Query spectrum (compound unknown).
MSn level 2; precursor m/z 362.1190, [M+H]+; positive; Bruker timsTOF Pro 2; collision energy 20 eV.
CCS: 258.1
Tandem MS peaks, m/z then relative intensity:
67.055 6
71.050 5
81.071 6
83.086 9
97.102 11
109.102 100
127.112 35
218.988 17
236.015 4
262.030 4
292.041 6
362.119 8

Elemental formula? C16H24ClNO4S
Proposed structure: COc1cc(C)c(S(=O)(=O)NC2CCOC(C(C)C)C2)cc1Cl
Name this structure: 5-chloro-4-methoxy-2-methyl-N-[2-(propan-2-yl)oxan-4-yl]benzene-1-sulfonamide
